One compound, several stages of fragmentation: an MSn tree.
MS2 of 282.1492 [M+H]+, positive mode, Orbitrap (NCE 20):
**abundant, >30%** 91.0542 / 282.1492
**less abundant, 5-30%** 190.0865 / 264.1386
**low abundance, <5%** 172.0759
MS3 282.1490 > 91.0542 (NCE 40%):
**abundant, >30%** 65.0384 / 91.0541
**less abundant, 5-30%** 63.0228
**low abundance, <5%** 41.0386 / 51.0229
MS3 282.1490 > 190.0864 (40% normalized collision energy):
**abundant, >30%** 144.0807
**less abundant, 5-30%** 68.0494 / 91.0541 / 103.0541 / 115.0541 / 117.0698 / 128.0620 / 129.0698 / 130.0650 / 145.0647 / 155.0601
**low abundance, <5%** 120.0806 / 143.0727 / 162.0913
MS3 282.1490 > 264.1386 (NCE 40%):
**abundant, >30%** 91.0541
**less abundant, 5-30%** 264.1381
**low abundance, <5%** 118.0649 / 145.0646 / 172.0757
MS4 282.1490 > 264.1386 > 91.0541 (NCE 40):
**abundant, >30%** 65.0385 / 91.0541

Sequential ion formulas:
C18H20NO2+ -(C11H13NO2)-> C7H7+
C18H20NO2+ -(C7H8)-> C11H12NO2+
C18H20NO2+ -(H2O)-> C18H18NO+ -(C11H11NO)-> C7H7+
1. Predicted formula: C18H19NO2
2. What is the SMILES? c1ccccc1CN1CC(C(=O)O)C(c2ccccc2)C1
